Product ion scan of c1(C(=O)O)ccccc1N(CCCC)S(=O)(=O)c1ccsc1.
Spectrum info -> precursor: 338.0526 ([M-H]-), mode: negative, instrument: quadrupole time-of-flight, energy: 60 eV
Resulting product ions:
large [> 30 %]: 82.995 [C4H3S-]
medium [5–30 %]: 80.979 [C4HS-], 81.987 [C4H2S-], 92.049 [C6H6N-], 130.065 [C9H8N-], 140.050 [C10H6N-], 146.959 [C4H3O2S2-], 159.027, 172.023 [C10H6NS-], 173.030
small [≤ 5 %]: 91.042, 129.058, 142.065 [C10H8N-], 174.037 [C10H8NS-], 186.038, 237.999 [C10H8NO2S2-]
Collision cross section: 183.8
